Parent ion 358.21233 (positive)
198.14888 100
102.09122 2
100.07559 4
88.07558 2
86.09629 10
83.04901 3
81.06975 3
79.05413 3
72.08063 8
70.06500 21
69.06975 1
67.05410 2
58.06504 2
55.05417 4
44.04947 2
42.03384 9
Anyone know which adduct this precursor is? [M+H]+. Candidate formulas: C18H29F2N3S (+0.1 ppm), C20H27N3O3 (-0.5 ppm), C17H31ClF3NO (+1.2 ppm), C12H29ClFN7O2 (-1.3 ppm), C14H33Cl2N5O (-3.3 ppm); 18 CHNOPSFCl formulas within 5 ppm. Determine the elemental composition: C20H27N3O3. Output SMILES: C1N(C(C)c2nc(-c3ccccc3C)no2)CCOCC12CCOCC2. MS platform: Orbitrap ID-X, MSn scans merged into one pseudo-MS2. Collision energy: NCE 15/20/40/60 merged.
